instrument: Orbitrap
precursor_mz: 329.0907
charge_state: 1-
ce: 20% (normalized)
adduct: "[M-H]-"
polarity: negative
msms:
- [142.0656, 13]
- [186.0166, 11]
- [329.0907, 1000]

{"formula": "C18H13F3N2O", "groups": "amide; benzene ring; pyridine; trifluoromethyl", "smiles": "c1ccc2nc(C)c(C(=O)Nc3ccc(C(F)(F)F)cc3)cc2c1"}
